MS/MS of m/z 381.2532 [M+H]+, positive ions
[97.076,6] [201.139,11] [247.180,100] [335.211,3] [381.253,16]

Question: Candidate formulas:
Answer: C24H32N2O2 (-1.2 ppm), C19H35F3N2S (-3.6 ppm), C17H37FN4S2 (+4.1 ppm), C18H37ClN2O4 (+4.6 ppm); 15 CHNOPSFCl formulas within 5 ppm
Question: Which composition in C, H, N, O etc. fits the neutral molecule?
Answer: C24H32N2O2
Question: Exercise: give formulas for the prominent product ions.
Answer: 247.180 C15H23N2O+, 201.139 C13H17N2+, 97.076 C5H9N2+
Question: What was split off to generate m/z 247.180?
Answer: C9H10O
Question: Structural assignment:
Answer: CCOC(CN1CCN(CC(C)C(=O)c2ccccc2)CC1)c1ccccc1
Question: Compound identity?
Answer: Eprazinone
Question: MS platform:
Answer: Orbitrap ID-X
Question: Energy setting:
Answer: NCE 20%
